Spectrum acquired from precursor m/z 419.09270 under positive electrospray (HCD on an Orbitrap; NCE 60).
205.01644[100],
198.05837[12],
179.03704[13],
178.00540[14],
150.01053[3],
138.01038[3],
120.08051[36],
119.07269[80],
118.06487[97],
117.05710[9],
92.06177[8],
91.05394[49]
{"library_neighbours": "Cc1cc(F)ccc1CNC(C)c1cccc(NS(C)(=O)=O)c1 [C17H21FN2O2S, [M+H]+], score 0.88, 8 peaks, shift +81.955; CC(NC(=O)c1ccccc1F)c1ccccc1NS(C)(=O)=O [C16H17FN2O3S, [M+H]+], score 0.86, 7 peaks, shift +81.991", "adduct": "[M+H]+", "candidate_formulas": "C13H21Cl2F5N2O3 (+1.2 ppm), C19H19ClN4O3S (-2.9 ppm), C16H18F3N4O2PS (+3.4 ppm), C18H24FO4PS2 (+4.0 ppm); 136 CHNOPSFCl formulas within 5 ppm", "formula": "C19H19ClN4O3S", "fragments": "205.01644 C10H6ClN2O+, 198.05837 C9H12NO2S+, 179.03704 C9H8ClN2+, 120.08051 C8H10N+, 119.07269 C8H9N+, 118.06487 C8H8N+, 117.05710 C8H7N+, 91.05394 C7H7+", "smiles": "CC(NC(=O)c1cn[nH]c1-c1ccc(Cl)cc1)c1cccc(NS(C)(=O)=O)c1"}
